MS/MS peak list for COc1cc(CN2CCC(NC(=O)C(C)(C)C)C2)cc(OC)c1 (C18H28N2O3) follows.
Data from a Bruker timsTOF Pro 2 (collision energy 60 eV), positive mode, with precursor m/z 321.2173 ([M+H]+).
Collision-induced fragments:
# INTENSE [above 30% of base peak]
77.039 [C6H5+],91.054 [C7H7+],121.065 [C8H9O+],151.076 [C9H11O2+]
# MODERATE [5-30%]
65.039 [C5H5+],78.046 [C6H6+],79.054 [C6H7+],106.041 [C7H6O+],108.057 [C7H8O+],136.052 [C8H8O2+]
# FAINT [below 5%]
80.062 [C6H8+],93.034 [C6H5O+],93.070 [C7H9+],107.049 [C7H7O+],121.028 [C7H5O2+],123.080 [C8H11O+]
